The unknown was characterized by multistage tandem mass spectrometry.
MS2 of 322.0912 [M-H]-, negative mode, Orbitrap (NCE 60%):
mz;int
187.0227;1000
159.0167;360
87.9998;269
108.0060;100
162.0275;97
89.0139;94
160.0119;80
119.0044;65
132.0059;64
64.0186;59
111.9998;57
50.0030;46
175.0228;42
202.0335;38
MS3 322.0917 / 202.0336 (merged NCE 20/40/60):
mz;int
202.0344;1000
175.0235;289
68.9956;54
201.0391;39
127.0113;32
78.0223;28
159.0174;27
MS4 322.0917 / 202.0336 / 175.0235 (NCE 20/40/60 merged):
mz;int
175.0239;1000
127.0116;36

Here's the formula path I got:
C14H11F3N5O-, minus C8H8O gives C6H3F3N5-, minus CHN gives C5H2F3N4-
Molecular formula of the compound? C14H12F3N5O
Any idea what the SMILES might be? OC(CNc1ccc2nnc(C(F)(F)F)n2n1)c1ccccc1
